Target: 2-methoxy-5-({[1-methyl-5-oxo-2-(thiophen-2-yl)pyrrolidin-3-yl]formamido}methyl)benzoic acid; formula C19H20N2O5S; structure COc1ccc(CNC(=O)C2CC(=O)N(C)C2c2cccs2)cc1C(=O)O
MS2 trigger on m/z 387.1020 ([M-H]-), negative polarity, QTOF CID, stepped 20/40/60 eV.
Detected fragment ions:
[123.028, 0.099], [131.038, 0.057], [146.062, 0.188], [180.049, 0.623], [218.082, 0.112], [222.047, 0.028], [286.091, 0.022], [343.112, 1.000], [387.102, 0.104]
Collision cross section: 189.2
